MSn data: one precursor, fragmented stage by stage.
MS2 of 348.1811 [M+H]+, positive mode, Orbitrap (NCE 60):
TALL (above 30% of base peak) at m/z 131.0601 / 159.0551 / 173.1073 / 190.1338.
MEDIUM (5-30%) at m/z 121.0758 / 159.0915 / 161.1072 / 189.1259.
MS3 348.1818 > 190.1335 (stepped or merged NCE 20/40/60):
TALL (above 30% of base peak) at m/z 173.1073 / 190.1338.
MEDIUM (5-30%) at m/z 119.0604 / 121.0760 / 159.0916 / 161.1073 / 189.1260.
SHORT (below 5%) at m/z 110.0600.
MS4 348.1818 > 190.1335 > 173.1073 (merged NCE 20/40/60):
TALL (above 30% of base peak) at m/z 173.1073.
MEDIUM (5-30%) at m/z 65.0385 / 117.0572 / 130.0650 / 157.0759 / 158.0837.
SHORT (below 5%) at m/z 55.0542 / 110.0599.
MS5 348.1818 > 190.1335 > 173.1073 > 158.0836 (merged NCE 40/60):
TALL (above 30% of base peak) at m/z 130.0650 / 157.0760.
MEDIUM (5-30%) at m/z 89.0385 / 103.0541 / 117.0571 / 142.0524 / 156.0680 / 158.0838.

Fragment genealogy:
C20H22N5O+ -(C9H6N2O)-> C11H16N3+ -(H3N)-> C11H13N2+ -(CH3)-> C10H10N2+
Question: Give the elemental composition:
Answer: C20H21N5O
Question: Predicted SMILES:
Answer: O=C(Cc1[nH]nc2ccccc12)N1Cc2ncccc2N2CCCC2C1
